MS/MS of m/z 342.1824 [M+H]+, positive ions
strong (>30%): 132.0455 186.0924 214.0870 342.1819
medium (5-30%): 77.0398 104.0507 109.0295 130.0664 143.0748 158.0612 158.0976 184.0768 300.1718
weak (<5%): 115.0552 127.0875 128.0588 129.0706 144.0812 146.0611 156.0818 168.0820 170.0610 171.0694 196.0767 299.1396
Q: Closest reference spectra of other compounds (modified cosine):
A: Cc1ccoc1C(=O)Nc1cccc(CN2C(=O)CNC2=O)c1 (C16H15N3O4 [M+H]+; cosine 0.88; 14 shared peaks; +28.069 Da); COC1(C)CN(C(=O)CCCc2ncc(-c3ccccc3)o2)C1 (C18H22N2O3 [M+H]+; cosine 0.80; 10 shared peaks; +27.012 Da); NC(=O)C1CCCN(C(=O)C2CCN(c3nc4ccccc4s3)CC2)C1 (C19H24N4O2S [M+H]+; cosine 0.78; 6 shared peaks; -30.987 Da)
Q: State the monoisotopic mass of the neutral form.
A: 341.1739
Q: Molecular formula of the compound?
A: C19H23N3O3
Q: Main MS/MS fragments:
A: 214.0870 C13H12NO2+; 186.0924 C12H12NO+; 132.0455 C8H6NO+
Q: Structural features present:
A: amide; tertiary amine; benzene ring; piperazine; furan
Q: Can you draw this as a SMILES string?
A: CC(=O)N1CCN(Cc2cccc(NC(=O)c3occc3C)c2)CC1
Q: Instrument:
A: Bruker timsTOF Pro 2
Q: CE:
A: stepped 20/40/60 eV
Q: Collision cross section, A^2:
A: 189.1
